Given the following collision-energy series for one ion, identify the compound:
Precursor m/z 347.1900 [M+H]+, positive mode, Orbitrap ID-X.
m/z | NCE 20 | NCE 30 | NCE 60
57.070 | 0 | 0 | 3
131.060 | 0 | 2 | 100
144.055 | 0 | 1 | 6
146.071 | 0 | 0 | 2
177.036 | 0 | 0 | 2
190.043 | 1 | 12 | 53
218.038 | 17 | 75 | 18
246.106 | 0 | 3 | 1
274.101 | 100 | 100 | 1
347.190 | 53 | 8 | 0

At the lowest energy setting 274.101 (C14H16N3OS+) is the base peak; at the highest, 131.060 (C8H7N2+) is.
FRAGMENTS: 274.101 C14H16N3OS+, 218.038 C10H8N3OS+, 190.043 C9H8N3S+, 131.060 C8H7N2+
FORMULA: C18H26N4OS
SMILES: CCCCNc1nc(SCC(=O)NC(C)CC)nc2ccccc12
